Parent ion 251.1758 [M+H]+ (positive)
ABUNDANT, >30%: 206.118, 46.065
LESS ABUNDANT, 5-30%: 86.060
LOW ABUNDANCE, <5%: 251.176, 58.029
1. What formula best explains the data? C14H22N2O2
2. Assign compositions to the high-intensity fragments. 206.118 C12H16NO2+, 86.060 C4H8NO+, 46.065 C2H8N+
3. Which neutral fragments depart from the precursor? C2H7N (dimethylamine or ethylamine) to 206.118
4. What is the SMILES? CCN(C)C(=O)Oc1cccc(C(C)N(C)C)c1
5. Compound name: rivastigmine
6. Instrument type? Orbitrap ID-X
7. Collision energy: 20% (normalized)
